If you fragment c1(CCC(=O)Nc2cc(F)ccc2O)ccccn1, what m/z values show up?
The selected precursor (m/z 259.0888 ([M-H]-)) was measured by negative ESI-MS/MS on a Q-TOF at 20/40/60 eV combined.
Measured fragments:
mass=106.0298, intensity=2, id=C6H4NO-
mass=109.0097, intensity=2, id=C6H2FO-
mass=125.0288, intensity=22, id=C6H4FNO-
mass=126.0364, intensity=100, id=C6H5FNO-
mass=259.0887, intensity=10, id=C14H12FN2O2-
Collision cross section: 158.2
